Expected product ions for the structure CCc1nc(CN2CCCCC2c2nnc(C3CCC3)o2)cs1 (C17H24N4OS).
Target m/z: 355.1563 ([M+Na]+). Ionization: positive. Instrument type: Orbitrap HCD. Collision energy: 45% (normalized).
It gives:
peak_mz	82.065	105.070	126.037	141.011	144.047	188.143	209.111
Relative intensity	0.03	0.11	0.43	0.02	0.07	0.02	1.00
